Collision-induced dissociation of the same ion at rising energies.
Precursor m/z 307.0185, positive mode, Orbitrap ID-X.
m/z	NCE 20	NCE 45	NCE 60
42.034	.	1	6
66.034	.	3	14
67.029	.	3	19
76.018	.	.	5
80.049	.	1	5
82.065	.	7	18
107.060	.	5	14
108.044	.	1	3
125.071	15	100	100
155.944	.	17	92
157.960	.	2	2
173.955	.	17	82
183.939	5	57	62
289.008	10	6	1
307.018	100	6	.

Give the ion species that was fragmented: [M+H]+. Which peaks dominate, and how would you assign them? 183.939 C6H3BrNO+; 155.944 C5H3BrN+; 107.060 C6H7N2+. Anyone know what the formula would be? C12H11BrN4O. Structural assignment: Cc1cc(C)nc(NC(=O)c2cncc(Br)c2)n1.
